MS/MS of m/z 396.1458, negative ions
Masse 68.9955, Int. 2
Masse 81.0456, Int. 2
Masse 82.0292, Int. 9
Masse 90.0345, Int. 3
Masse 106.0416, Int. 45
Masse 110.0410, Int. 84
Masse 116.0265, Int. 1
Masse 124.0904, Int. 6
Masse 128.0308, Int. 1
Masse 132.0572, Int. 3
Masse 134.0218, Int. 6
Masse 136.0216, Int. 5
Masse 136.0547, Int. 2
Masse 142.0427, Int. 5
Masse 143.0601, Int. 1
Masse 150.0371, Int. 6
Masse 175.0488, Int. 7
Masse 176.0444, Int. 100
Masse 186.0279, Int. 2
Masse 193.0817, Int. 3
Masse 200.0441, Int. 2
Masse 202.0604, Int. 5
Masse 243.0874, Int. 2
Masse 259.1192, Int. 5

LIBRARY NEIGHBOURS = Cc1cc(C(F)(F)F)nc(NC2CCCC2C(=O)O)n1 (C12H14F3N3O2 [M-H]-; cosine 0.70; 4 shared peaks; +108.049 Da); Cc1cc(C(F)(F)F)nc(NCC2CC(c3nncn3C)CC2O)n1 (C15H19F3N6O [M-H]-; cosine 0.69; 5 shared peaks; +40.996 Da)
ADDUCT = [M-H]-
FORMULA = C18H19F4N5O
SMILES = Cc1cc(C(F)(F)F)nc(N2CCN(CC(=O)Nc3ccc(F)cc3)CC2)n1
INSTRUMENT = Bruker timsTOF Pro 2
COLLISION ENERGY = 60 eV
CCS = 210.0
